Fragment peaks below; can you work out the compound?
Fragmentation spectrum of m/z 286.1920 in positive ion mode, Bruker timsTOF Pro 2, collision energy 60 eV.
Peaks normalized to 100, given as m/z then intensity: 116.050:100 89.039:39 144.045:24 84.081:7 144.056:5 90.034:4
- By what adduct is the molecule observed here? [M+H]+
- What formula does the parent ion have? C17H24N3O+
- Major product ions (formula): 144.045 C9H6NO+; 116.050 C8H6N+; 90.034 C6H4N+; 89.039 C7H5+; 84.081 C5H10N+
- Give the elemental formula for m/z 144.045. C9H6NO+
- Molecular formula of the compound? C17H23N3O
- What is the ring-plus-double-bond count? 8
- functional_groups: amide, tertiary amine, nitrile, benzene ring, pyrrolidine
- What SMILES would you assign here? CC1CN(C(C)C)CC1NC(=O)c1cccc(CC#N)c1
